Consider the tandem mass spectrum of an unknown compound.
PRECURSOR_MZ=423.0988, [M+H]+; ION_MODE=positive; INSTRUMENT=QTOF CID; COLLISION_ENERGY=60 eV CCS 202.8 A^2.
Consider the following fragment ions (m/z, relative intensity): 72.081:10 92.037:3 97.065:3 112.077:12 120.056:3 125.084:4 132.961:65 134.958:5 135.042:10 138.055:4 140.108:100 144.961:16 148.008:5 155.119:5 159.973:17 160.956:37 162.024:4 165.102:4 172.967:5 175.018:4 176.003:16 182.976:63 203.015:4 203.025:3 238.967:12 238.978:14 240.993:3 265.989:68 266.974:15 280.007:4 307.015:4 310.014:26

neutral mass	422.0912
fragments	310.014 C13H10Cl2N3O2+, 266.974 C11H5Cl2N2O2+, 265.989 C11H6Cl2N3O+, 238.978 C10H5Cl2N2O+, 160.956 C6H3Cl2O+, 144.961 C6H3Cl2+, 140.108 C8H14NO+, 132.961 C5H3Cl2+
formula	C19H20Cl2N4O3
rdbe	11
smiles	CCN1CCN(C(=O)c2ccc(Oc3cccc(Cl)c3Cl)nn2)C(C)(C)C1=O
name	4-[6-(2,3-dichlorophenoxy)pyridazine-3-carbonyl]-1-ethyl-3,3-dimethylpiperazin-2-one
